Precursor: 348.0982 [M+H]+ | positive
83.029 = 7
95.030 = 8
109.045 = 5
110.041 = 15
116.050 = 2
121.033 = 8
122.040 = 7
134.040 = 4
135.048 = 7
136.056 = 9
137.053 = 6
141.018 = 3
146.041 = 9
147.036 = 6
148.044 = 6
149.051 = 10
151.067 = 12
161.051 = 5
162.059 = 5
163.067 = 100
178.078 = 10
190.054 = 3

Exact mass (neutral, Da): 347.0904. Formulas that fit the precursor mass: C11H15ClFN7O3 (+0.1 ppm), C17H15F2N3OS (+1.5 ppm), C17H18FN3S2 (-4.9 ppm), C13H15F2N3O6 (-5.7 ppm); 89 CHNOPSFCl formulas within 10 ppm. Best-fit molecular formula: C17H15F2N3OS. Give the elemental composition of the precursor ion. C17H16F2N3OS+. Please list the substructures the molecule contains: amide, thioether, benzene ring, imidazole, aryl fluoride. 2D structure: Cn1c(CNC(=O)CSc2ccc(F)cc2)nc2cc(F)ccc21. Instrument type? Bruker timsTOF Pro 2. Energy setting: 60 eV. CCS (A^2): 170.7.
